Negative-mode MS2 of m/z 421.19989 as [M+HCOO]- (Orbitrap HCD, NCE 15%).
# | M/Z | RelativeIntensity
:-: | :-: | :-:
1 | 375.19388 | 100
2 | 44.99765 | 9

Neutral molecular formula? C21H24N6O. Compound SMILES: O=C(NCC1CCN(CCc2ccccc2)C1)c1ccc(-n2cnnn2)cc1.
